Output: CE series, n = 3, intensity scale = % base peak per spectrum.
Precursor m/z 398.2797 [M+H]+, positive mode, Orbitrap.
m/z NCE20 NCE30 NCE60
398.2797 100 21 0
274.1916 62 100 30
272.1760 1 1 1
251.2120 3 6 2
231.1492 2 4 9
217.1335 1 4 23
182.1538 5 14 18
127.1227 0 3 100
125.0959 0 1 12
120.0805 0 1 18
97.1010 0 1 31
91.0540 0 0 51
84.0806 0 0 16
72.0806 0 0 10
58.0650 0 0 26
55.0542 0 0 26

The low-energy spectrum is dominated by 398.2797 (C24H36N3O2+), the high-energy spectrum by 127.1227 (C7H15N2+).
List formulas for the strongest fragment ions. 274.1916 C16H24N3O+, 217.1335 C13H17N2O+, 182.1538 C11H20NO+, 127.1227 C7H15N2+, 125.0959 C8H13O+, 120.0805 C8H10N+, 97.1010 C7H13+, 91.0540 C7H7+. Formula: C24H35N3O2. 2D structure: O=C(CC1CCCCC1)N1CCCN(C2CCN(Cc3ccccc3)C2=O)CC1. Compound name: 1-benzyl-3-[4-(2-cyclohexylacetyl)-1,4-diazepan-1-yl]pyrrolidin-2-one.
